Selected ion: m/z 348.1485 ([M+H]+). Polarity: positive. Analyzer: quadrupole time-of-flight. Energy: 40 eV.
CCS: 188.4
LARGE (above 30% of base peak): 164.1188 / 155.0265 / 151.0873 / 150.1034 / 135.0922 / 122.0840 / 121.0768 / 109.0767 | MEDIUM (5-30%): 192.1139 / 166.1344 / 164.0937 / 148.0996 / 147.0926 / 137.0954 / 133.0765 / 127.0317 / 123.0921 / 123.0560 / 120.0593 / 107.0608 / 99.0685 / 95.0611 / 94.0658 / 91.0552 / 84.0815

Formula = C18H22ClN3O2
Fragments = 164.1188 C9H14N3+, 155.0265 C8H8ClO+, 150.1034 C8H12N3+, 135.0922 C8H11N2+, 109.0767 C6H9N2+
Diagnostic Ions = 84.0815 = tetrahydropyridinium (piperidine type)
Smiles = Cc1ccc(Cl)c(OCC(=O)N2CCC(c3cnn(C)c3)CC2)c1
